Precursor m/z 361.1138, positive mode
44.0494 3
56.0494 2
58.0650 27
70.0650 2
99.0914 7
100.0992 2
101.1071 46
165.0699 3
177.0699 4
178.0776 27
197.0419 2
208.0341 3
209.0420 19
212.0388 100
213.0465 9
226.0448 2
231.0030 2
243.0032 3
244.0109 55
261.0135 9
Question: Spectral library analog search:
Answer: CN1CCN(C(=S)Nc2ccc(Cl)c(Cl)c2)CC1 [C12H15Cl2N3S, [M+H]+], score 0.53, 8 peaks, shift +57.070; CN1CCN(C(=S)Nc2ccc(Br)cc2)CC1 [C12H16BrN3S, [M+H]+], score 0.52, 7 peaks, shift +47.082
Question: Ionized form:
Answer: [M+H]+
Question: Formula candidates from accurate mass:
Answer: C19H21ClN2OS (+0.6 ppm), C12H20F3N2O5P (+0.9 ppm), C17H14F6N2 (+1.1 ppm), C13H22F2O7S (+3.0 ppm), C13H25FO6S2 (-3.2 ppm); 54 CHNOPSFCl formulas within 5 ppm
Question: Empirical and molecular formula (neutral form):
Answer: C19H21ClN2OS
Question: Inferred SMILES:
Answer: CN1CCN(C2Cc3ccccc3[S+]([O-])c3ccc(Cl)cc32)CC1
Question: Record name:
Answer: 1-(8-chloro-5-oxido-10,11-dihydrodibenzo[b,f]thiepin-10-yl)-4-methylpiperazine
Question: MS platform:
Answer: Orbitrap ID-X
Question: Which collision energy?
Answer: 60% (normalized)
